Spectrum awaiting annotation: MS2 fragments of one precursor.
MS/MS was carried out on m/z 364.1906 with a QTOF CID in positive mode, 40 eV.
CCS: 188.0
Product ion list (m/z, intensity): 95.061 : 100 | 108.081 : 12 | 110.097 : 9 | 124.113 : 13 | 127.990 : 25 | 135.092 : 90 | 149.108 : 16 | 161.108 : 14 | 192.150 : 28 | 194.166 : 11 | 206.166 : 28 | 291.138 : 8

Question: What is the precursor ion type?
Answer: [M+H]+
Question: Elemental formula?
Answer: C18H26ClN5O
Question: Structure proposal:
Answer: CCN1CCCC(CN(C)C(=O)c2cc(Cl)c[nH]2)C1c1cnn(C)c1
